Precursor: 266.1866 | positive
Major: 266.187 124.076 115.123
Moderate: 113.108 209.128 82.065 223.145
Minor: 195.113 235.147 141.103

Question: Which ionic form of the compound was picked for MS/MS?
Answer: [M+H]+
Question: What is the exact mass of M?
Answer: 265.1790
Question: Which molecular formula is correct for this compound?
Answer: C14H23N3O2
Question: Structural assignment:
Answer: Cc1noc(C)c1C(C)C(=O)N1CCN(C)CC1C
Question: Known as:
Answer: 2-(3,5-dimethyl-1,2-oxazol-4-yl)-1-(2,4-dimethylpiperazin-1-yl)propan-1-one
Question: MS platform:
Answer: Bruker timsTOF Pro 2
Question: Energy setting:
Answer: 20 eV
Question: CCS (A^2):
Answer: 156.6
